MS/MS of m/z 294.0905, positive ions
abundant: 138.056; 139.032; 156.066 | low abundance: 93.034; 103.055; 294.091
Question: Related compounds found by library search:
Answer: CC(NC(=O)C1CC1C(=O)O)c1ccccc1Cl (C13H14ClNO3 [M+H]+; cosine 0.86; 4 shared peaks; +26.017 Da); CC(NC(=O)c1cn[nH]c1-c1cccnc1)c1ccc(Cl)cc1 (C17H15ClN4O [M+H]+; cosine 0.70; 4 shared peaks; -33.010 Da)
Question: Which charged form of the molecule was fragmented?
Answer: [M+H]+
Question: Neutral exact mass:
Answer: 293.0819
Question: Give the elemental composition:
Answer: C15H16ClNO3
Question: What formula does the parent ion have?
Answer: C15H17ClNO3+
Question: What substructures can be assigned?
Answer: amide, alcohol, benzene ring, furan, aryl chloride
Question: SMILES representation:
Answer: Cc1cc(CO)oc1C(=O)NC(C)c1ccc(Cl)cc1
Question: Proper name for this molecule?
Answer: N-[(1R)-1-(4-chlorophenyl)ethyl]-5-(hydroxymethyl)-3-methylfuran-2-carboxamide
Question: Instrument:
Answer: Bruker timsTOF Pro 2
Question: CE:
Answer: 20 eV
